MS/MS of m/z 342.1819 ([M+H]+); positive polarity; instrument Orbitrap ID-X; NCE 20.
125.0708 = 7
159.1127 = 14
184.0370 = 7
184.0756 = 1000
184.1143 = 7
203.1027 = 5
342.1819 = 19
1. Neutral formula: C19H23N3O3
2. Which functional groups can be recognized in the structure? amide, methoxy, benzene ring, piperazine
3. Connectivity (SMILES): COCC(=O)N1CCN(C(=O)c2c[nH]cc2Cc2ccccc2)CC1
